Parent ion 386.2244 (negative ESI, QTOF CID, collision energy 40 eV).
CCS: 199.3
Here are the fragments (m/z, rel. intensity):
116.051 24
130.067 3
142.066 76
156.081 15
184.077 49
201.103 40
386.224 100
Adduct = [M-H]-
Neutral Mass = 387.2311
Precursor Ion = C25H28N3O-
Fragments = 201.103 C12H13N2O-; 184.077 C12H10NO-; 156.081 C11H10N-; 142.066 C10H8N-; 116.051 C8H6N-
Formula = C25H29N3O
Rdbe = 13
Groups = amide, tertiary amine, benzene ring, indole, piperazine
Smiles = O=C(CCCc1c[nH]c2ccccc12)N1CCN(CC=Cc2ccccc2)CC1
